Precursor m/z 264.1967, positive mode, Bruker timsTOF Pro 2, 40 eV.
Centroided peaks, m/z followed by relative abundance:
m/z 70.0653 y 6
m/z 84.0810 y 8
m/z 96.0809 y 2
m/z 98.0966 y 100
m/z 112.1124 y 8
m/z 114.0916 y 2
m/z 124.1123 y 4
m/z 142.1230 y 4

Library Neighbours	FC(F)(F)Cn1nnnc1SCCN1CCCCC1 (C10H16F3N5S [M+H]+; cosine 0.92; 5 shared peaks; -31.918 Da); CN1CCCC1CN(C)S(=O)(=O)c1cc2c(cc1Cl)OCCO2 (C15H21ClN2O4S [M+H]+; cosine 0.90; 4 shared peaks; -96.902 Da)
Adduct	[M+H]+
Candidate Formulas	C13H26FNO3 (-0.9 ppm), C16H25NO2 (+3.4 ppm), C11H26ClN5 (+6.6 ppm), C9H22FN7O (+9.3 ppm); 6 CHNOPSFCl formulas within 10 ppm
Formula	C16H25NO2
Groups	alcohol, tertiary amine, benzene ring, piperidine
Smiles	Cc1cccc(C)c1OC1CCN(CCCO)CC1
